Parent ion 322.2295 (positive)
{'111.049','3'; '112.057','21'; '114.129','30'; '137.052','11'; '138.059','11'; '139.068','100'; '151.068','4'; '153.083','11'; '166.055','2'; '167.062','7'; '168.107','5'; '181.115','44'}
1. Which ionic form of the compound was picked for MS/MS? [M+H]+
2. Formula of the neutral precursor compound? C18H28FN3O
3. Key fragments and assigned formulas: 181.115 C10H14FN2+, 167.062 C8H8FN2O+, 153.083 C8H10FN2+, 139.068 C7H8FN2+, 138.059 C7H7FN2+, 137.052 C7H6FN2+, 114.129 C7H16N+, 112.057 C6H7FN+
4. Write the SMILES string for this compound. CC(C)Nc1ccc(F)cc1NCC(=O)N1CCCCCCC1
5. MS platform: Bruker timsTOF Pro 2
6. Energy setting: 40 eV
7. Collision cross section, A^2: 179.0
